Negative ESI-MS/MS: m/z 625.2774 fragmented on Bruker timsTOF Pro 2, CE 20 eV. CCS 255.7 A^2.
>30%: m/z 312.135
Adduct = [2M-H]-
Formula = C17H19N3O3
Fragments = 312.135 C17H18N3O3-
